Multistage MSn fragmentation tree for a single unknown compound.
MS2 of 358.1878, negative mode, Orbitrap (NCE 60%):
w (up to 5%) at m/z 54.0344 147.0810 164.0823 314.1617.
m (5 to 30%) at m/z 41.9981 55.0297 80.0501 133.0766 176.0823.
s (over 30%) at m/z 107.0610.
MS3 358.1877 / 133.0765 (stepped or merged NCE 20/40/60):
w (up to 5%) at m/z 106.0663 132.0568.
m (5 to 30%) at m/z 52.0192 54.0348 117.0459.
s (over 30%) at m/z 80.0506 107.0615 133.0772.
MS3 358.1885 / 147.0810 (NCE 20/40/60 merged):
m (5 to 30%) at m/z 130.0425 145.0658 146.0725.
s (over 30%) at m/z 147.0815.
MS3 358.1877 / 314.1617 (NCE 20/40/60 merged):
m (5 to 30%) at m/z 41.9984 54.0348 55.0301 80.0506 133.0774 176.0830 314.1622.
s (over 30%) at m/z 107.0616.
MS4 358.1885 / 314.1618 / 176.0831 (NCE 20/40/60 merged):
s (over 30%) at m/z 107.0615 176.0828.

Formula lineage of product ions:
C18H24N5O3-, minus C10H15N3O3 gives C8H9N2-
C18H24N5O3-, minus C2H4O gives C16H20N5O2-, minus C7H10N2O gives C9H10N3O-
Question: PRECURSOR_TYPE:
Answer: [M-H]-
Question: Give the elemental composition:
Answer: C18H25N5O3
Question: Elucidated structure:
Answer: Cc1noc(C2(C)CCN(C(=O)c3n[nH]c4c3CC(C)OC4C)CC2)n1
